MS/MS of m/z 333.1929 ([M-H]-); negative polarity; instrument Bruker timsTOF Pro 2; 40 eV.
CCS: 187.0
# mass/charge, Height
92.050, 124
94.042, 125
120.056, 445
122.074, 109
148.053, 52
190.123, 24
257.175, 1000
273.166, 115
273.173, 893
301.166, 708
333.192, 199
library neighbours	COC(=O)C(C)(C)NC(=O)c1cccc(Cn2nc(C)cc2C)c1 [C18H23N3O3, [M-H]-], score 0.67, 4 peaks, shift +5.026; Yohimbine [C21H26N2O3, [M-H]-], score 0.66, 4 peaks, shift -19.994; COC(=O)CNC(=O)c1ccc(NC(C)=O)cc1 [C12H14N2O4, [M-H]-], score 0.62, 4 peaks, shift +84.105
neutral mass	334.2005
formula	C17H26N4O3
precursor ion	C17H25N4O3-
fragments	301.166 C16H21N4O2-, 273.173 C15H21N4O-, 257.175 C15H21N4-
smiles	COC(=O)C(CC1CCCCC1)NC(=O)C1CCc2[nH]nnc2C1
name	methyl 3-cyclohexyl-2-[(4,5,6,7-tetrahydro-1H-1,2,3-benzotriazol-5-yl)formamido]propanoate
